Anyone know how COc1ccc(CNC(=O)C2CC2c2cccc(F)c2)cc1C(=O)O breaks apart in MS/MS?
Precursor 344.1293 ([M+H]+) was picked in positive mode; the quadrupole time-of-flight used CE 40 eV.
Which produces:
mass/charge abundance annotation
77.0387 6 C6H5+
105.0341 10
133.0289 91 C8H5O2+
135.0444 7 C8H7O2+
135.0609 9 C9H8F+
145.0455 9 C10H6F+
163.0559 12 C10H8FO+
165.0552 100
Collision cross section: 187.1
